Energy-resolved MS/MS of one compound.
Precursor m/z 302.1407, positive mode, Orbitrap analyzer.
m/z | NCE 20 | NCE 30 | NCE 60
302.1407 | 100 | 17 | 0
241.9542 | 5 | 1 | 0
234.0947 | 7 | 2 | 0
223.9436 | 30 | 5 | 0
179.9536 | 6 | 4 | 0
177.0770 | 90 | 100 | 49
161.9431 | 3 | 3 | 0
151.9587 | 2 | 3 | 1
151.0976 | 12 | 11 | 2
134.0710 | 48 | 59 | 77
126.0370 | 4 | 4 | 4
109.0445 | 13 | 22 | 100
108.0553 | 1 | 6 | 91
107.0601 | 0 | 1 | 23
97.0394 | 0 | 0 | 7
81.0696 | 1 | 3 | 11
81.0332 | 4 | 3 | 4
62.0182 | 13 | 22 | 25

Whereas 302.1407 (C15H17FN5O+) is the most intense fragment under gentle conditions, 109.0445 (C7H6F+) prevails under harsh ones.
ADDUCT	[M+H]+
FORMULA	C15H16FN5O
NAME	1-[(4-fluorophenyl)methyl]-3-[1-(pyrazin-2-yl)azetidin-3-yl]urea
SMILES	O=C(NCc1ccc(F)cc1)NC1CN(c2cnccn2)C1
